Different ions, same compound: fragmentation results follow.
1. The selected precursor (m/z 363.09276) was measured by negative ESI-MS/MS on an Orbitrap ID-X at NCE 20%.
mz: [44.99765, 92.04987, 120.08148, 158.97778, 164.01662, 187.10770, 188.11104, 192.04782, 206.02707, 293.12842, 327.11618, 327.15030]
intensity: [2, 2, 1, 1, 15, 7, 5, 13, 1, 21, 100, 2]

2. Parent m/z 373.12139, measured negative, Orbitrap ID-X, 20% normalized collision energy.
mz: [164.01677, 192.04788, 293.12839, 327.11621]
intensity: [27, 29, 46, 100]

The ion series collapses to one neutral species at 328.1234 from 363.09276 as [M+Cl]-, 328.1232 from 373.12139 as [M+HCOO]-.
Molecular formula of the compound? C18H20N2O2S
Interpreted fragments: from the [M+HCOO]- precursor, 327.11621 C18H19N2O2S-, 192.04788 C10H10NOS-, 164.01677 C8H6NOS-
2D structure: Cc1ccc(NC(=O)CSCC(=O)Nc2ccccc2)c(C)c1
